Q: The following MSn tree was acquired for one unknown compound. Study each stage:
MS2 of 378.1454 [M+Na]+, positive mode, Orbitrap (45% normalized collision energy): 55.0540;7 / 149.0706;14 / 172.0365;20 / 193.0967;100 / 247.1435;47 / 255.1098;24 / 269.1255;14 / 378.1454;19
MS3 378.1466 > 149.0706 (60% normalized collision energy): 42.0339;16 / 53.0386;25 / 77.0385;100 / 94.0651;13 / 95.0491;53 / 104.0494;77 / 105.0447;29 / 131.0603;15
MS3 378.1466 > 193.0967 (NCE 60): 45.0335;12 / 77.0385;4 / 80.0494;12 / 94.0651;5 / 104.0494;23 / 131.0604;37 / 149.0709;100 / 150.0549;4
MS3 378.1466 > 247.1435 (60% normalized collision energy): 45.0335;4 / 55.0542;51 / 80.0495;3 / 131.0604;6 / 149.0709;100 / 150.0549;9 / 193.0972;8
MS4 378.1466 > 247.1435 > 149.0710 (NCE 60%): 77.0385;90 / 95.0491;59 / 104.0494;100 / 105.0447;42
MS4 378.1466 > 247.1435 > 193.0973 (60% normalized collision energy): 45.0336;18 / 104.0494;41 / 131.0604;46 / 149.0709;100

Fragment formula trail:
C16H25N3NaO4S+ -(C8H16NNaO3S)-> C8H9N2O+
C16H25N3NaO4S+ -(C6H12NNaO2S)-> C10H13N2O2+
C16H25N3NaO4S+ -(C2H6NNaO2S)-> C14H19N2O2+ -(C6H10O)-> C8H9N2O+
C16H25N3NaO4S+ -(C2H6NNaO2S)-> C14H19N2O2+ -(C4H6)-> C10H13N2O2+
{"formula": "C16H25N3O4S", "class": "Pyridines and derivatives / Pyridinecarboxylic acids and derivatives", "smiles": "Cc1cc(C)n(CC2CC2)c(=O)c1C(=O)NCCS(=O)(=O)N(C)C"}
